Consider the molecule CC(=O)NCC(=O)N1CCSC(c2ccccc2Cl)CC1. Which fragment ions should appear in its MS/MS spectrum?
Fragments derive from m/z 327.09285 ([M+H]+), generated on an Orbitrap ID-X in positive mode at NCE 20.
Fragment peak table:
72.04427	2%
90.03702	61%
100.03912	12%
151.03079	38%
228.06082	100%
259.00763	4%
285.08246	15%
327.09170	11%
